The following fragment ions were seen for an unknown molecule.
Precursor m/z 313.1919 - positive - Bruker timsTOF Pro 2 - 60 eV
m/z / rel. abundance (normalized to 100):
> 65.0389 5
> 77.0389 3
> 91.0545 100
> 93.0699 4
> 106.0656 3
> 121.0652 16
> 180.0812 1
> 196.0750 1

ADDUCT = [M+H]+
NEUTRAL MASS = 312.1838
PRECURSOR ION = C19H25N2O2+
FRAGMENTS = 121.0652 C8H9O+, 91.0545 C7H7+, 65.0389 C5H5+
FORMULA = C19H24N2O2
RDBE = 9
GROUPS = amide; methoxy; aniline nitrogen; benzene ring
SMILES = CCN(CC)C(=O)c1cccc(NCc2ccccc2OC)c1
